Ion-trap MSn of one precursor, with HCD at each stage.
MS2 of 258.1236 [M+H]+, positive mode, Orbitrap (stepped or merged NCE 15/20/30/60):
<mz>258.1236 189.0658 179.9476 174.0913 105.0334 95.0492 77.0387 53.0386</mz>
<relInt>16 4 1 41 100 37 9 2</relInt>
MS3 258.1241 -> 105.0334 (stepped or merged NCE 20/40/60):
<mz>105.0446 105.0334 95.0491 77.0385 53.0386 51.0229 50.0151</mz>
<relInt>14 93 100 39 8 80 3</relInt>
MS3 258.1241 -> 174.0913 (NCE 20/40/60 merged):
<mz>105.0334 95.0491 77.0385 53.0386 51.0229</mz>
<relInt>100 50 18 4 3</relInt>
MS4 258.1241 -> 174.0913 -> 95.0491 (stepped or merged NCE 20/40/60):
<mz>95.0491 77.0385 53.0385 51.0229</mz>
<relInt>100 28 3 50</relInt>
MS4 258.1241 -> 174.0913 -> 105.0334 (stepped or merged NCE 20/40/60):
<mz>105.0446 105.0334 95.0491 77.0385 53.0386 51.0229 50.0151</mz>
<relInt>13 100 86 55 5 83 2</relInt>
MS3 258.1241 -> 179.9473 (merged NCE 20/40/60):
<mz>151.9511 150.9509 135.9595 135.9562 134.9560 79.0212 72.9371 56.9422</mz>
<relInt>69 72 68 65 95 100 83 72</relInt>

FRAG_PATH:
C14H16N3O2+ -(C7H11N3O)-> C7H5O+
C14H16N3O2+ -(C3H4N2O)-> C11H12NO+ -(C4H7N)-> C7H5O+
- Formula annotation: C14H15N3O2
- In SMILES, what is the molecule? Cc1nnc(C2CCCN2C(=O)c2ccccc2)o1
